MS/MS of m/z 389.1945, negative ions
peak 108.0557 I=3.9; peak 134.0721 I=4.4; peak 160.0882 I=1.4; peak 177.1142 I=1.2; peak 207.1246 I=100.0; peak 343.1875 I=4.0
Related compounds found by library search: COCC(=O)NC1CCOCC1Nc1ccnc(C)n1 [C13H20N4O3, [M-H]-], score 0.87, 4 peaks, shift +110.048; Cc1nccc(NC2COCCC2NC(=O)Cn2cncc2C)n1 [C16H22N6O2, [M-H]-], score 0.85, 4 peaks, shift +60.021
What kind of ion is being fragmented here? [M+HCOO]-
State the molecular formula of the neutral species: C17H24N6O2
Peak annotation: 343.1875 C17H23N6O2-; 207.1246 C10H15N4O-; 134.0721 C7H8N3-; 108.0557 C5H6N3-
Groups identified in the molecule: amide, pyrazole, pyrimidine
Assigned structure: Cc1nccc(NC2COCCC2NC(=O)Cc2cn(C)nc2C)n1
Instrument: Bruker timsTOF Pro 2
CE: 40 eV
CCS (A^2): 191.8
